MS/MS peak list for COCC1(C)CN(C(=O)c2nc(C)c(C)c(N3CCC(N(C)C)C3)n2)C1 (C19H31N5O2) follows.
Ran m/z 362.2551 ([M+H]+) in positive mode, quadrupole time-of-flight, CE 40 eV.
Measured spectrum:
(134.073) 8 <C7H8N3+> | (146.072) 6 <C8H8N3+> | (174.067) 13 <C9H8N3O+> | (174.104) 32 <C10H12N3+> | (203.094) 24 <C10H11N4O+> | (204.138) 16 | (219.161) 6 <C12H19N4+> | (231.125) 9 <C12H15N4O+> | (277.167) 35 <C14H21N4O2+> | (289.167) 43 <C15H21N4O2+> | (291.182) 34 <C15H23N4O2+> | (317.198) 100 <C17H25N4O2+> | (334.225) 19 <C17H28N5O2+> | (362.256) 46 <C19H32N5O2+>
CCS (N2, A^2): 192.3
